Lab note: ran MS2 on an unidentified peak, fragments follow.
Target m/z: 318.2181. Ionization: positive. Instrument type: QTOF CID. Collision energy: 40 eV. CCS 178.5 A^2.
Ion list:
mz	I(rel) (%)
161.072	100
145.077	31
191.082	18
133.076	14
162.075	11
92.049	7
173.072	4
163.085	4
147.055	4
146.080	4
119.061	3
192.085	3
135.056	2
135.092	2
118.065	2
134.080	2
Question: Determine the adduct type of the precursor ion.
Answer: [M+H]+
Question: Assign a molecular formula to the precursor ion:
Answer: C18H28N3O2+
Question: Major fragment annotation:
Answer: 191.082 C10H11N2O2+, 173.072 C10H9N2O+, 161.072 C9H9N2O+, 147.055 C8H7N2O+, 145.077 C9H9N2+, 133.076 C8H9N2+, 92.049 C6H6N+
Question: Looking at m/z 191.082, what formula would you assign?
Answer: C10H11N2O2+
Question: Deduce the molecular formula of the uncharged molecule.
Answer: C18H27N3O2
Question: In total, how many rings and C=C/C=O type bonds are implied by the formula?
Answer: 7
Question: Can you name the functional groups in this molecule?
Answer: amide; pyridine; morpholine
Question: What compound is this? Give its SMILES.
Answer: CC1CCC(N(C)C(=O)c2cccnc2N2CCOCC2)CC1
